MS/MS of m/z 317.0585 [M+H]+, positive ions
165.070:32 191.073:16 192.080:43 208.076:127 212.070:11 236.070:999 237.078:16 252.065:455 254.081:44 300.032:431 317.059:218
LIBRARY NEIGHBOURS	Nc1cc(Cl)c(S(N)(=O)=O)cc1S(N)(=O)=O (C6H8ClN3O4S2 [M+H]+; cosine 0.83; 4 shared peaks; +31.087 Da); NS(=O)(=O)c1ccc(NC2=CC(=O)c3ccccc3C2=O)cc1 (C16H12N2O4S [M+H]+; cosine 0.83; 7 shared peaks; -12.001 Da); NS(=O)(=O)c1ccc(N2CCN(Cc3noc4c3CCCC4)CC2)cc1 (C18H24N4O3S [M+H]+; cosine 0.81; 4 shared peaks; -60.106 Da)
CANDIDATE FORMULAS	C10H13ClN6O2S (+1.0 ppm), C15H12N2O4S (-1.8 ppm), C7H14ClFN6O3S (-2.7 ppm), C23H8O2 (-3.8 ppm), C8H18ClN4O3PS (-4.3 ppm); 41 CHNOPSFCl formulas within 5 ppm
FORMULA	C15H12N2O4S
PRECURSOR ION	C15H13N2O4S+
SMILES	NS(=O)(=O)c1ccc(Nc2cc(=O)oc3ccccc23)cc1
NAME	4-[(2-oxochromen-4-yl)amino]benzenesulfonamide
INSTRUMENT	Orbitrap ID-X
COLLISION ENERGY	NCE 30
